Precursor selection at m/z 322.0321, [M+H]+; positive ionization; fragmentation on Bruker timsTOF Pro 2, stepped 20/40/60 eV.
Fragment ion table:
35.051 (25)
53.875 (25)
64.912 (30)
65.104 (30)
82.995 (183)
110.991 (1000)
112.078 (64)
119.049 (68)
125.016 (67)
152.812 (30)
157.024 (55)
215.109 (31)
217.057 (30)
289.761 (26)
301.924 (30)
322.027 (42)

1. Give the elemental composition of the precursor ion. C13H12N3O3S2+
2. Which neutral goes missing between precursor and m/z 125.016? C8H7NO3S
3. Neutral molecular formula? C13H11N3O3S2
4. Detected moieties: aniline nitrogen; sulfonamide; benzene ring; thiophene
5. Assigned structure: CS(=O)(=O)Nc1cccc(-c2noc(-c3ccsc3)n2)c1
6. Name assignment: N-{3-[5-(thiophen-3-yl)-1,2,4-oxadiazol-3-yl]phenyl}methanesulfonamide
